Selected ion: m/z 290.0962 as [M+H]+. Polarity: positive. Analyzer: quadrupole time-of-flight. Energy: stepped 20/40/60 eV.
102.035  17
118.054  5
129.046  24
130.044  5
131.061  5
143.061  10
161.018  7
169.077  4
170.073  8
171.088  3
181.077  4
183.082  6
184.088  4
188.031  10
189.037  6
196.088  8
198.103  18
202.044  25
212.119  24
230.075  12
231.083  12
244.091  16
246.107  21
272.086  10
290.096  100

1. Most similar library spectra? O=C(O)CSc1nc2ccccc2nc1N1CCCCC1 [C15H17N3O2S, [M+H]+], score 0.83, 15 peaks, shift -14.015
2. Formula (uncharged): C14H15N3O2S
3. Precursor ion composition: C14H16N3O2S+
4. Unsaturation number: 9
5. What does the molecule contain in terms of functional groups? carboxylic acid; thioether; benzene ring; pyrrolidine
6. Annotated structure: O=C(O)CSc1nc2ccccc2nc1N1CCCC1
